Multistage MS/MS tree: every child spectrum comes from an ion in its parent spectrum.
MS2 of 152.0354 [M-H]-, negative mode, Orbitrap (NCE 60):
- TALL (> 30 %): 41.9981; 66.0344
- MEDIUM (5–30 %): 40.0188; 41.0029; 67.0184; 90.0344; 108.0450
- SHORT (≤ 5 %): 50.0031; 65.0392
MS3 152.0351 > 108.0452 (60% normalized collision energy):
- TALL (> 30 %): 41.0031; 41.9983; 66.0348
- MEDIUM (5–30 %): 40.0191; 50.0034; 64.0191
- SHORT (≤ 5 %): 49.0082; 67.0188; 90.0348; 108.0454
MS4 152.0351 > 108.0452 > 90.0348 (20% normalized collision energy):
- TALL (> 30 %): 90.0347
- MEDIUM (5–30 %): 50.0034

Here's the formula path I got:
C7H6NO3- -(CO2)-> C6H6NO- -(H2O)-> C6H4N-
1. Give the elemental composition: C7H7NO3
2. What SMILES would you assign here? Cc1ccc(C(=O)O)c(=O)[nH]1
3. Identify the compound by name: 2-Hydroxy-6-methylnicotinic acid
